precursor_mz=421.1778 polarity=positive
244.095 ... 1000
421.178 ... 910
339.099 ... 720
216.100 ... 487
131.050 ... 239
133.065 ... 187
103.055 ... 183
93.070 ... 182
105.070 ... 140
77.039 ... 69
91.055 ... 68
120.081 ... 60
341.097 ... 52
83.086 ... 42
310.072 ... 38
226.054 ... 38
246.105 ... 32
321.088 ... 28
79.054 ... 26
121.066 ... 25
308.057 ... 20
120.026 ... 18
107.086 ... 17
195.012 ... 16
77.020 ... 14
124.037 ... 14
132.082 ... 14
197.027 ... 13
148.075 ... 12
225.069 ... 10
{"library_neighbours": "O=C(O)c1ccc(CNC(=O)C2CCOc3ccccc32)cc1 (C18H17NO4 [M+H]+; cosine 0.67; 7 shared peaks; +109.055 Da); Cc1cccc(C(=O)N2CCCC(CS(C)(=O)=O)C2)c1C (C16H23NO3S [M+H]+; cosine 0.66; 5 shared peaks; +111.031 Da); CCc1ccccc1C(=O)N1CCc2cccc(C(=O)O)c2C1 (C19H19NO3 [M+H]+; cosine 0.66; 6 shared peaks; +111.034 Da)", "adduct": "[M+H]+", "candidate_formulas": "C22H29FN2OS2 (0.0 ppm), C19H27F3N2O3S (+2.6 ppm), C16H29ClF4N4S (-7.7 ppm), C15H23F3N8OS (+8.9 ppm), C13H24F4N6O5 (-9.3 ppm); 170 CHNOPSFCl formulas within 10 ppm", "formula": "C19H27F3N2O3S", "diagnostic_ions": "77.039 = phenyl", "smiles": "CNS(=O)(=O)c1cc(C(=O)N(CCC(F)(F)F)C2CCCCC2)cc(C)c1C", "instrument": "Bruker timsTOF Pro 2", "collision_energy": "20/40/60 eV combined", "ccs": "197.1"}
